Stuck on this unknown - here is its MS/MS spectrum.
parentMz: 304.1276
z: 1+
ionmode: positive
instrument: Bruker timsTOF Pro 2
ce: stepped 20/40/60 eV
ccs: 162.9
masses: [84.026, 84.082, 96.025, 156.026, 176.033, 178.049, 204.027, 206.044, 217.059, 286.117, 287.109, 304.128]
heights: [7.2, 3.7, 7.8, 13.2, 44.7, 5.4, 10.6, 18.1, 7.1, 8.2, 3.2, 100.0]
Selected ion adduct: [M+H]+. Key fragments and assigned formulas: 286.117 C13H15F3N3O+; 217.059 C9H8F3N2O+; 206.044 C8H7F3NO2+; 204.027 C8H5F3NO2+; 176.033 C7H5F3NO+. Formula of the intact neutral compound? C13H16F3N3O2. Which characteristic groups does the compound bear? amide; primary amine; pyridine; pyrrolidine; trifluoromethyl. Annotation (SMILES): NCC1CCN(C(=O)c2ncccc2OCC(F)(F)F)C1.
